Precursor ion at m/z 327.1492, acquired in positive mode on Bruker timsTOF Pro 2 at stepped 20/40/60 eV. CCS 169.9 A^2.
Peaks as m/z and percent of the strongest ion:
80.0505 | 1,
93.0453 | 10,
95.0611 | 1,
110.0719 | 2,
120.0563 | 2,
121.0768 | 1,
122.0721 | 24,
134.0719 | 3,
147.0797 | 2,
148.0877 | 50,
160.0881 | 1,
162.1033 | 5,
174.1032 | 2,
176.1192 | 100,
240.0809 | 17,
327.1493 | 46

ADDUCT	[M+H]+
PRECURSOR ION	C14H23N4O3S+
NEUTRAL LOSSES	C4H9NO (morpholine) to 240.0809
FORMULA	C14H22N4O3S
NAME	4-{[1-(4-methylpyrimidin-2-yl)piperidin-3-yl]sulfonyl}morpholine
SMILES	Cc1ccnc(N2CCCC(S(=O)(=O)N3CCOCC3)C2)n1
